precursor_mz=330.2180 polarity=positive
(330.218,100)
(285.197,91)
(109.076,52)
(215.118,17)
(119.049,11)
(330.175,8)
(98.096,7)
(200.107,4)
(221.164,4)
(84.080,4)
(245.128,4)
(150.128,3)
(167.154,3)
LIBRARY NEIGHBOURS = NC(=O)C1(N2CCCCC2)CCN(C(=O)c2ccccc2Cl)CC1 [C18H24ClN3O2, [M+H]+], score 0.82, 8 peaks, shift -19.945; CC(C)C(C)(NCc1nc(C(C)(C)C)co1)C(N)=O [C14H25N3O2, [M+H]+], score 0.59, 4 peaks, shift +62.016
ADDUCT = [M+H]+
NEUTRAL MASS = 329.2103
FORMULA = C19H27N3O2
PRECURSOR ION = C19H28N3O2+
FRAGMENTS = 285.197 C18H25N2O+; 245.128 C14H17N2O2+; 215.118 C13H15N2O+; 200.107 C13H14NO+; 119.049 C8H7O+; 109.076 C6H9N2+; 98.096 C6H12N+; 84.080 C5H10N+
NEUTRAL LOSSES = CH3NO (formamide (or NH3 + CO)) to 285.197; C5H11N (piperidine) to 245.128
SMILES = Cc1ccc(C(=O)N2CCC(C(N)=O)(N3CCCCC3)CC2)cc1
NAME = 1'-(4-methylbenzoyl)-1,4'-bipiperidine-4'-carboxamide
INSTRUMENT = Orbitrap ID-X
COLLISION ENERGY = 20% (normalized)
